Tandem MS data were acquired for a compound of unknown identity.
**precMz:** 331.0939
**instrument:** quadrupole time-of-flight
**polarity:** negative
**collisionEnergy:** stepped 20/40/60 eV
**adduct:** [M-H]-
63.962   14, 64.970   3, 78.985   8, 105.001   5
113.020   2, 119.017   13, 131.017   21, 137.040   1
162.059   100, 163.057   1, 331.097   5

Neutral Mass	332.1006
Fragments	162.059 C6H12NO2S-; 131.017 C5H7O2S-; 119.017 C4H7O2S-; 105.001 C3H5O2S-; 78.985 CH3O2S-; 64.970 HO2S-; 63.962 O2S-
Formula	C14H18F2N2O3S
Smiles	CN1CCS(=O)(=O)CC1CC(=O)NCc1cc(F)ccc1F
